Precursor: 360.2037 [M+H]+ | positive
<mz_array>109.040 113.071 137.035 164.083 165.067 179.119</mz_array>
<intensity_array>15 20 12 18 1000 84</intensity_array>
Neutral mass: 359.1957
Which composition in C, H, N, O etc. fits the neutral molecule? C18H25N5O3
Major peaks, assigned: 179.119 C10H15N2O+; 165.067 C8H9N2O2+
Deduced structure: CCc1nnc(CC2CCC(NC(=O)c3nn4c(c3C)OCCC4)C2)o1
MS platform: Bruker timsTOF Pro 2
CE: 40 eV
CCS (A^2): 187.4
